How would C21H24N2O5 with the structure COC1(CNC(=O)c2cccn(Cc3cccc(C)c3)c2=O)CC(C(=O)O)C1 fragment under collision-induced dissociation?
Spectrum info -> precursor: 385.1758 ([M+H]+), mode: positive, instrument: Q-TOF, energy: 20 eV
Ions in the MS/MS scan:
105.0705 (5, C8H9+), 226.0870 (54, C14H12NO2+), 244.0979 (5), 353.1495 (100, C20H21N2O4+), 367.1657 (3, C21H23N2O4+), 385.1765 (44, C21H25N2O5+)
Collision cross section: 200.4
